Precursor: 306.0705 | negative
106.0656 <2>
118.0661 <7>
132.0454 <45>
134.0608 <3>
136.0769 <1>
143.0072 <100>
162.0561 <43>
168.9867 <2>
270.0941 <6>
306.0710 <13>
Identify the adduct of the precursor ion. [M-H]-. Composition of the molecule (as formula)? C16H15ClFNO2. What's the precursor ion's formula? C16H14ClFNO2-. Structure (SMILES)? Cc1ccc(CO)cc1NC(=O)Cc1ccc(F)cc1Cl. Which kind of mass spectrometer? Bruker timsTOF Pro 2. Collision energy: 20/40/60 eV combined. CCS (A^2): 173.0.
